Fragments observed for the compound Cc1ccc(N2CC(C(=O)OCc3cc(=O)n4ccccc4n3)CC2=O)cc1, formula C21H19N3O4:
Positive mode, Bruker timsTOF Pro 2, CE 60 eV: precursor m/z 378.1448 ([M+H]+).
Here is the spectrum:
major (30-100%) | 159.0559,131.0610,120.0813
moderate (5-30%) | 177.0666,91.0546,118.0657,147.0565,132.0449,105.0450,146.0969,131.0737,78.0338,148.0631,174.0911,146.0608,132.0796,117.0573,130.0661
minor (0-5%) | 121.0762,129.0702
